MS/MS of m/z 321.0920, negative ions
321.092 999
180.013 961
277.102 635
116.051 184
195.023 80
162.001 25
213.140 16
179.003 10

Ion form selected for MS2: [M-H]-
Formula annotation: C15H18N2O4S
Fragment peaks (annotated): 277.102 C14H17N2O2S-; 195.023 C8H7N2O2S-; 180.013 C8H6NO2S-; 116.051 C8H6N-
Structure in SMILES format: O=C(O)C1CCN(S(=O)(=O)c2cc(C#N)ccc2C)CC1C
Chemical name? 1-(5-cyano-2-methylbenzenesulfonyl)-3-methylpiperidine-4-carboxylic acid
MS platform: Bruker timsTOF Pro 2
Which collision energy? 20 eV
CCS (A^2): 175.3
